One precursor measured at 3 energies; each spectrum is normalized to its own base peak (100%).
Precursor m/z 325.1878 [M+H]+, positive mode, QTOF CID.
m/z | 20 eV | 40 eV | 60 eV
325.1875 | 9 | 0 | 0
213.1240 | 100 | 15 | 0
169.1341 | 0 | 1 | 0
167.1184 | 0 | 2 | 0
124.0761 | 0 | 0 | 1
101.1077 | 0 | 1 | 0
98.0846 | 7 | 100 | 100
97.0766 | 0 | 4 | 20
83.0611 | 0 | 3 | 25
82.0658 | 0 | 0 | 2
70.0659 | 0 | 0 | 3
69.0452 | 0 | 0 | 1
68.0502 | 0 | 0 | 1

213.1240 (C10H17N2O3+) dominates at low energy and 98.0846 (C5H10N2+) at high energy.
FRAGMENTS	213.1240 C10H17N2O3+, 98.0846 C5H10N2+, 97.0766 C5H9N2+, 83.0611 C4H7N2+
FORMULA	C15H24N4O4
NAME	3-{4-[(3-propyl-1,2,4-oxadiazol-5-yl)methyl]piperazin-1-yl}oxolane-3-carboxylic acid
SMILES	CCCc1noc(CN2CCN(C3(C(=O)O)CCOC3)CC2)n1
